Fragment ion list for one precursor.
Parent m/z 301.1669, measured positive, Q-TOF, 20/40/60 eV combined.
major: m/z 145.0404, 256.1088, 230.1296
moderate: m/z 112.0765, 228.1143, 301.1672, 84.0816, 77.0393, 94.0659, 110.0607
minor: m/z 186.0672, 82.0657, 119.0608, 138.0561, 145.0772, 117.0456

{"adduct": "[M+H]+", "neutral_mass": "300.1586", "diagnostic_ions": "84.0816 = tetrahydropyridinium (piperidine type), 77.0393 = phenyl", "formula": "C16H20N4O2", "rdbe": "9", "smiles": "CCNC(=O)N1CCC(c2nc(-c3ccccc3)no2)CC1"}
